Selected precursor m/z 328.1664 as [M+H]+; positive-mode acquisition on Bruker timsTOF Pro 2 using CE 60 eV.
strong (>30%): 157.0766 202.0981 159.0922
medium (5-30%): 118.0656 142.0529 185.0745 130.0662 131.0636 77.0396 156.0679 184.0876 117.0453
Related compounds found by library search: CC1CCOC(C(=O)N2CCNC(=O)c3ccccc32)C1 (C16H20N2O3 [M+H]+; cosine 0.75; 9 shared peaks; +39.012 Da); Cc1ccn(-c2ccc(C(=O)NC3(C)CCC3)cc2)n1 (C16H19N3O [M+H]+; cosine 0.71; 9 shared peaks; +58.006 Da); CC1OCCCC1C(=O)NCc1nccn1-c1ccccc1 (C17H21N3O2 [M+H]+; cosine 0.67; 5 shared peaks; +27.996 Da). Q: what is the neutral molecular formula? C18H21N3O3. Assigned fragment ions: 202.0981 C11H12N3O+, 159.0922 C10H11N2+, 157.0766 C10H9N2+, 142.0529 C9H6N2+, 77.0396 C6H5+. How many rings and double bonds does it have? 10. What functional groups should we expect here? carboxylic acid, amide, benzene ring. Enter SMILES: Cc1nc2ccc(C(=O)NC3CCC(C(=O)O)CC3)cc2nc1C.
